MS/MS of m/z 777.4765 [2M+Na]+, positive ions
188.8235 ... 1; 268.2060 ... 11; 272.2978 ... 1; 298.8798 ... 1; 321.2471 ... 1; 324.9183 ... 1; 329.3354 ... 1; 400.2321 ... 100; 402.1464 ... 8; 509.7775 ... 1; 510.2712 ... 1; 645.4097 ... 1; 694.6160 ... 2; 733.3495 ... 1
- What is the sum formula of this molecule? C19H31N5O3
- Identify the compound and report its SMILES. CC(=O)NC(CC(C)C)C(=O)N1CCCN(Cc2noc(C3CC3)n2)CC1
- MS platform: Bruker timsTOF Pro 2
- Collision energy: 40 eV
- Collision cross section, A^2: 274.3
